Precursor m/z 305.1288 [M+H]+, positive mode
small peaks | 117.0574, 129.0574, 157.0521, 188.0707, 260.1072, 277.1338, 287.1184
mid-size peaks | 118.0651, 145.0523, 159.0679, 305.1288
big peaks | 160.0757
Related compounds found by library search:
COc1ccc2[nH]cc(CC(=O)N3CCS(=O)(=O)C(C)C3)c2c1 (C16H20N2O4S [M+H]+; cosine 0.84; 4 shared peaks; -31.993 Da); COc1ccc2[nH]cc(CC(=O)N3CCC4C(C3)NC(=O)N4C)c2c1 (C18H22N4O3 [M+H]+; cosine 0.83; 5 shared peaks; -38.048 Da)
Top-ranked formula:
C19H16N2O2
Tentative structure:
COc1ccc2nccc(C(=O)N3Cc4ccccc4C3)c2c1
Instrument:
Orbitrap ID-X
Energy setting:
45% (normalized)
